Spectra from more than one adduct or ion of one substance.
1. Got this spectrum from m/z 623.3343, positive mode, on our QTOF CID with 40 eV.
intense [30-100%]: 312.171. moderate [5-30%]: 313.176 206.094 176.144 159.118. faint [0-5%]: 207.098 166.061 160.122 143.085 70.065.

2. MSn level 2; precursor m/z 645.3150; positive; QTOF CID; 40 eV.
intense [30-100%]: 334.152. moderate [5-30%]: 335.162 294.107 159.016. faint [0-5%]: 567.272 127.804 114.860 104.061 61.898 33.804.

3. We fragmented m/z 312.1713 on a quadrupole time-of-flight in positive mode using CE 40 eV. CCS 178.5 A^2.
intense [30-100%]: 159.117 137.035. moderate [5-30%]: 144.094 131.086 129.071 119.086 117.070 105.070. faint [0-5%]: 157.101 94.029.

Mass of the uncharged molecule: 311.1635 from 623.3343 as [2M+H]+; 311.1629 from 645.3150 as [2M+Na]+; 311.1640 from 312.1713 as [M+H]+.
1. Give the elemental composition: C18H21N3O2
2. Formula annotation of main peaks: from the [2M+H]+ precursor, 312.171 C18H22N3O2+; 206.094 C10H12N3O2+; 176.144 C12H18N+; 159.118 C12H15+; 70.065 C4H8N+
3. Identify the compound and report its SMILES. c1(C2CCCN2C(=O)c2cc(C(N)=O)c[nH]2)ccc(C)c(C)c1
